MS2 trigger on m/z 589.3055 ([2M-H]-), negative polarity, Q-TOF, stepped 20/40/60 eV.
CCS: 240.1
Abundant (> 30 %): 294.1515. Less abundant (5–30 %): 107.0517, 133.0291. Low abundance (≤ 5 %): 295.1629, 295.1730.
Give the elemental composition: C19H21NO2. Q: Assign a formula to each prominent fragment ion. 294.1515 C19H20NO2-, 133.0291 C8H5O2-, 107.0517 C7H7O-. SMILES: O=C(Cc1ccccc1O)NC(Cc1ccccc1)C1CC1.
